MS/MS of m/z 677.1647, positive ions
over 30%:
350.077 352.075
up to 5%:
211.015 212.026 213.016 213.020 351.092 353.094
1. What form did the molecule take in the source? [2M+Na]+
2. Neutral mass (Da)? 327.0874
3. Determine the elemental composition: C15H18ClNO5
4. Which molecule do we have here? methyl 2-[(9-chloro-3,4-dihydro-2H-1,5-benzodioxepin-7-yl)formamido]-2-methylpropanoate
5. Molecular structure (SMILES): COC(=O)C(C)(C)NC(=O)c1cc(Cl)c2c(c1)OCCCO2
6. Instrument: Bruker timsTOF Pro 2
7. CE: 60 eV
8. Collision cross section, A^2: 248.4
